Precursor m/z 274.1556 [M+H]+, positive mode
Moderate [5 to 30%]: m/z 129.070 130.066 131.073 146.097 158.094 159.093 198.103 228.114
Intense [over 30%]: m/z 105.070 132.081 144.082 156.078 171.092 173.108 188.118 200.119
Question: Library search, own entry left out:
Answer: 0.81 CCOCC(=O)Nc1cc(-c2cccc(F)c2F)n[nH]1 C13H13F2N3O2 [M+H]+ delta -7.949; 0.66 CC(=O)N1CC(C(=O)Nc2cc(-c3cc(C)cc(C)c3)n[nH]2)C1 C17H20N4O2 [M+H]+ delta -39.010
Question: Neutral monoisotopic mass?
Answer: 273.1477
Question: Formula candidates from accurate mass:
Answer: C15H19N3O2 (+2.2 ppm), C14H24ClNO2 (-4.5 ppm), C10H20ClN7 (+5.3 ppm), C9H21F2N3O4 (-6.2 ppm), C8H16FN9O (+7.8 ppm); 12 CHNOPSFCl formulas within 10 ppm
Question: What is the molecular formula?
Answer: C15H19N3O2
Question: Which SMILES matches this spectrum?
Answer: CCOCC(=O)Nc1cc(-c2cccc(C)c2C)n[nH]1
Question: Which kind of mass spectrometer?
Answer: Bruker timsTOF Pro 2
Question: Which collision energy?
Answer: 40 eV
Question: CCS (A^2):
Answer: 170.4
